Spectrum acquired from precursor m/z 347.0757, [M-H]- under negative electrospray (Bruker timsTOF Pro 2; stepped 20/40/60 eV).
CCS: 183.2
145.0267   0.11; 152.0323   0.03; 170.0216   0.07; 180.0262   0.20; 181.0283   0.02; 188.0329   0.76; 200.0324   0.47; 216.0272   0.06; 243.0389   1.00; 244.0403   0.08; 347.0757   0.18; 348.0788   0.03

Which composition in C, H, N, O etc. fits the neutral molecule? C16H11F3N4O2
Loss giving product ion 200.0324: C7H5N3O
Unsaturation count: 12
Annotation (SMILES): O=C(NCc1nc(-c2ccccn2)no1)c1cccc(C(F)(F)F)c1
